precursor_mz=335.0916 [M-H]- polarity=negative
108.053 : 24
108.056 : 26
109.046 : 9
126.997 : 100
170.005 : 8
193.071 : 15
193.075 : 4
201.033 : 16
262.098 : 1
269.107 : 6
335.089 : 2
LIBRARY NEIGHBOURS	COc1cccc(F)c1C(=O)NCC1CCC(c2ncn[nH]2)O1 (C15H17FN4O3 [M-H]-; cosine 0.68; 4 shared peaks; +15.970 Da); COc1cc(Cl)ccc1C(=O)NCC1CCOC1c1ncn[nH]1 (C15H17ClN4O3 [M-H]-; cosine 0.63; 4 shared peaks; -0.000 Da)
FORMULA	C15H17ClN4O3
PRECURSOR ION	C15H16ClN4O3-
GROUPS	amide, methoxy, benzene ring, aryl chloride
SMILES	O1CCC(CNC(=O)c2c(Cl)cccc2OC)C1c1ncn[nH]1
INSTRUMENT	Bruker timsTOF Pro 2
COLLISION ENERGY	40 eV
CCS	173.7
